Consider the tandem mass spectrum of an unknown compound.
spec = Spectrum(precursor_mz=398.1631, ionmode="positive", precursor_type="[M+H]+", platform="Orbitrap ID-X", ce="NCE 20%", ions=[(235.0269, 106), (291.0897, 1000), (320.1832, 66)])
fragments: 291.0897 C15H16ClN2O2+, 235.0269 C11H8ClN2O2+
formula: C22H24ClN3O2
rdbe: 12
smiles: Cc1cccc(NC(=O)CCc2nc3cc(Cl)ccc3n(CC(C)C)c2=O)c1
